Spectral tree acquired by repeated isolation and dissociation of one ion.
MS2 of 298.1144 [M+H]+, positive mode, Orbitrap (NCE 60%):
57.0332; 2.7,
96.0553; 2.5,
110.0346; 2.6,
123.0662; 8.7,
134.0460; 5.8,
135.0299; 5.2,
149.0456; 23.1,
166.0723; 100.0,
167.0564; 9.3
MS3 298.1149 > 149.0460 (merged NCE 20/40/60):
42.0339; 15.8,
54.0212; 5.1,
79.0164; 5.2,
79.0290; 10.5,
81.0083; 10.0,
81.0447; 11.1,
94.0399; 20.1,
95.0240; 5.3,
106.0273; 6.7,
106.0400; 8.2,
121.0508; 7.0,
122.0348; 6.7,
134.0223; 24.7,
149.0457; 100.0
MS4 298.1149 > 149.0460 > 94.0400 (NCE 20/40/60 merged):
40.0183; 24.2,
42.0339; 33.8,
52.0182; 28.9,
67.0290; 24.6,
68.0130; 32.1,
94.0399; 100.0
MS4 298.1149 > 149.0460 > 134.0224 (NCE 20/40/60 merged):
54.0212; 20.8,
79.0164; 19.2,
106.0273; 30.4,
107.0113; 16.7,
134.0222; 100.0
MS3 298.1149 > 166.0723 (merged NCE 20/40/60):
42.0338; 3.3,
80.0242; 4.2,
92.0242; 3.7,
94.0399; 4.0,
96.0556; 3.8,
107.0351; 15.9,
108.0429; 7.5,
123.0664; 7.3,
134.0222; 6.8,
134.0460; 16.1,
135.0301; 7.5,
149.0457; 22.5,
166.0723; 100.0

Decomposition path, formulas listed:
C11H16N5O5+ -(C5H11NO4)-> C6H5N4O+ -(C2HNO)-> C4H4N3+
C11H16N5O5+ -(C5H11NO4)-> C6H5N4O+ -(CH3)-> C5H2N4O+
C11H16N5O5+ -(C5H8O4)-> C6H8N5O+
From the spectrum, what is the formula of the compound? C11H15N5O5. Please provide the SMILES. COc1nc(N)c2ncn(C3OC(CO)C(O)C3O)c2n1. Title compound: Spongosine. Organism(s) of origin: Vibrio harveyi.
